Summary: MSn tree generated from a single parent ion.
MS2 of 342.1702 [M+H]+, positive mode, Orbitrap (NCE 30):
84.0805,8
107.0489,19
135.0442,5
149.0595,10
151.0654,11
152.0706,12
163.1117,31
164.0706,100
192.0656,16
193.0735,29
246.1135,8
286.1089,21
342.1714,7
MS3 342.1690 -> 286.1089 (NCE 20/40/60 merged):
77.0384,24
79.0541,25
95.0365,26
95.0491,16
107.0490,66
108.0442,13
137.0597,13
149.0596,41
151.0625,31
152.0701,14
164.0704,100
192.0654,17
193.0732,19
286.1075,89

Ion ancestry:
C20H24NO4+ -(C4H8)-> C16H16NO4+
Molecular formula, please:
C20H23NO4
Connectivity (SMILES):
CCC(C(=O)NCCC(O)c1ccc2c(c1)OCO2)c1ccccc1
